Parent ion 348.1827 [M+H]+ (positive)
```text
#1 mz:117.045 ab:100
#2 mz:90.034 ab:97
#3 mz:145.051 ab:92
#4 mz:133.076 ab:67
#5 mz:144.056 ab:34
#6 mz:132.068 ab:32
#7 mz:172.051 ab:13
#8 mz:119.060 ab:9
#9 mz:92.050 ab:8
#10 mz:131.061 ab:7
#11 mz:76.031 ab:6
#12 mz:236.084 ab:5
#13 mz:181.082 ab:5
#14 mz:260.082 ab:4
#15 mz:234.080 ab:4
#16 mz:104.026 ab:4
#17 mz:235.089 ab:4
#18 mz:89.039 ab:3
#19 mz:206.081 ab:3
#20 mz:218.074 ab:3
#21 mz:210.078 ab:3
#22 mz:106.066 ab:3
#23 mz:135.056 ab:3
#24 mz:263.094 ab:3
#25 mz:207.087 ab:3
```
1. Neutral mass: 347.1746
2. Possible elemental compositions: C12H23ClFN9 (+1.5 ppm), C20H21N5O (+2.3 ppm), C10H27F2N7S2 (+4.8 ppm), C17H27F2NO2S (+6.8 ppm), C14H26ClN5O3 (+8.7 ppm); 39 CHNOPSFCl formulas within 10 ppm
3. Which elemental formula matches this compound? C20H21N5O
4. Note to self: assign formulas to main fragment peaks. 172.051 C9H6N3O+, 144.056 C8H6N3+, 133.076 C8H9N2+, 132.068 C8H8N2+, 119.060 C7H7N2+, 117.045 C7H5N2+, 92.050 C6H6N+, 90.034 C6H4N+
5. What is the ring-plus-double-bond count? 13
6. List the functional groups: amide; aniline nitrogen; benzene ring
7. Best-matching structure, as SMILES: CC(C)C1CN(C(=O)c2cccc(-n3cncn3)c2)c2ccccc2N1
8. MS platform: Bruker timsTOF Pro 2
9. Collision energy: 60 eV
10. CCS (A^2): 188.3
